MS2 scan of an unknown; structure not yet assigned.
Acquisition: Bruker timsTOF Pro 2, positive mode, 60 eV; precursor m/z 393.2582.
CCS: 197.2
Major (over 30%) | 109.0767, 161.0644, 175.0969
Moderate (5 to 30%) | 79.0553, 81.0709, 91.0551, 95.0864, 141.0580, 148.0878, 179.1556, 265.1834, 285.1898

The [M+H]+ assignment implies a neutral mass of 393.2582 - 1.0073 = 392.2509 Da.
Filtering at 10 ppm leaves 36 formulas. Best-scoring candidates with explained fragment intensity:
C19H37FN2O3S +0.1 ppm, 94%
C20H30F2N6 +2.4 ppm, 100%
C13H33N10O2P -4.2 ppm, 84%
C17H34F2N6S -6.2 ppm, 90%
C22H33FN2O3 +8.7 ppm, 88%
Assigned: C20H30F2N6; ppm error +2.4; rings + double bonds 8.
Fragment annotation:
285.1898 C14H23F2N4+, loss of C6H8N2
265.1834 C14H22FN4+, loss of C6H9FN2
175.0969 C9H11N4+, loss of C11H20F2N2
161.0644 C5H7F2N4+, loss of C15H24N2
141.0580 C5H6FN4+, loss of C15H25FN2
109.0767 C6H9N2+, loss of C14H22F2N4
81.0709 C6H9+, loss of C14H22F2N6
The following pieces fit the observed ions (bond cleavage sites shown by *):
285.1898 *c1nnc(N2CCC3(CCCCC3)CC2)n1CC(F)F
109.0767 *Cn1nc(C)cc1C
81.0709 *C1(*)CCCCC1
Answer: C20H30F2N6, C(c1nnc(N2CCC3(CCCCC3)CC2)n1CC(F)F)n1nc(C)cc1C
